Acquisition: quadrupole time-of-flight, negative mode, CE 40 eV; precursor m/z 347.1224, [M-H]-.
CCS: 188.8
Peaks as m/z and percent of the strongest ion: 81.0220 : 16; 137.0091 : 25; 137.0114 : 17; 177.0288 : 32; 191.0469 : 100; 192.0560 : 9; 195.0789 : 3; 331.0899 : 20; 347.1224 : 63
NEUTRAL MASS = 348.1285
CANDIDATE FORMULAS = C18H18F2N2O3 (+3.2 ppm), C17H20N2O6 (-7.1 ppm), C10H26ClN4O5P (-9.4 ppm); 85 CHNOPSFCl formulas within 10 ppm
FORMULA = C18H18F2N2O3
FRAGMENTS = 331.0899 C17H13F2N2O3-, 192.0560 C9H8N2O3-, 191.0469 C9H7N2O3-, 177.0288 C8H5N2O3-, 137.0114 C6H3NO3-, 81.0220 C4H3NO-
SMILES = COc1cc(=O)[nH]cc1C(=O)N1CCC(c2c(F)cccc2F)CC1
